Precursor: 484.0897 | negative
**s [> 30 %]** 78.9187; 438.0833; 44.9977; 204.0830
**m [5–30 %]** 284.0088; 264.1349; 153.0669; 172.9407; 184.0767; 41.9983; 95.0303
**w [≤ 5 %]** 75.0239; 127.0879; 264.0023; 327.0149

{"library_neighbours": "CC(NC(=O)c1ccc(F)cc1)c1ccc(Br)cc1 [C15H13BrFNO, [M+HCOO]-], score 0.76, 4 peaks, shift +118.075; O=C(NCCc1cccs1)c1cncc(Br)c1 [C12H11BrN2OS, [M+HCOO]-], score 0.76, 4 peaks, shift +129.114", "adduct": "[M+HCOO]-", "neutral_mass": "439.0907", "formula": "C19H23BrFN3O3", "neutral_losses": "CH2O2 (formic acid from the adduct) to 438.0833", "diagnostic_ions": "78.9187 = bromide; 41.9983 = cyanate", "smiles": "O=C(c1ccc(Br)c(F)c1)N1CCCCC1C(=O)NC1C(=O)NCCC1C", "instrument": "Orbitrap ID-X, MSn scans merged into one pseudo-MS2", "collision_energy": "stepped or merged NCE 15/20/40/60"}
